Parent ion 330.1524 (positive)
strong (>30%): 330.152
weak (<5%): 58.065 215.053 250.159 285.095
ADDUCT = [M+H]+
NEUTRAL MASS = 329.1449
FORMULA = C19H23NO2S
PRECURSOR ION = C19H24NO2S+
SMILES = CN(C)CCCC1c2ccccc2-c2ccccc2CS1(=O)=O
INSTRUMENT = Orbitrap ID-X
COLLISION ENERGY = NCE 20%
